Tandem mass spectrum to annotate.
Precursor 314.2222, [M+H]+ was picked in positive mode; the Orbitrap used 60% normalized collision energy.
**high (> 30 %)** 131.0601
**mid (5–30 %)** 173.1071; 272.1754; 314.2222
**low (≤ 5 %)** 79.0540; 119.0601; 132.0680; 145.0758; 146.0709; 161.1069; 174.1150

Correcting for [M+H]+, the parent compound comes out at 314.2222 - 1.0073 = 313.2149 Da.
Neutral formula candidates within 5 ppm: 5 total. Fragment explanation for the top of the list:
C9H25F2N9O -0.3 ppm, 14%
C19H27N3O -1.6 ppm, 100%
C11H29ClFN7 -2.5 ppm, 13%
C14H27F4N3 +2.6 ppm, 0%
C12H24FN9 +3.4 ppm, 7%
Looks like C19H27N3O is the answer: fragments fit, -1.6 ppm, RDBE 8.
Observed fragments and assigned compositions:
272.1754 C16H22N3O+, loss of propene (C3H6)
173.1071 C11H13N2+, loss of C8H15NO
131.0601 C8H7N2+, loss of C11H21NO
119.0601 C7H7N2+, loss of C12H21NO
Substructure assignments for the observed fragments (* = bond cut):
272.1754 *n1cnc2cc(CNC(=O)CCC3CCCC3)ccc21
173.1071 *Cc1ccc2c(c1)ncn2CCC
119.0601 *c1ccc2c(c1)ncn2*
Conclusion: 3-CYCLOPENTYL-N-[(1-PROPYL-1H-1,3-BENZODIAZOL-5-YL)METHYL]PROPANAMIDE, C19H27N3O, CCCn1cnc2cc(CNC(=O)CCC3CCCC3)ccc21.
